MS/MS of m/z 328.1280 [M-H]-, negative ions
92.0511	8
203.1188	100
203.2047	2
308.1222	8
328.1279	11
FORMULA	C15H18F3N3O2
PRECURSOR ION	C15H17F3N3O2-
GROUPS	amide, imide, aniline nitrogen, urea, benzene ring, trifluoromethyl
SMILES	O=C(CN(CC1CC1)c1ccccc1)NC(=O)NCC(F)(F)F
INSTRUMENT	Bruker timsTOF Pro 2
COLLISION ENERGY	20/40/60 eV combined
CCS	177.6
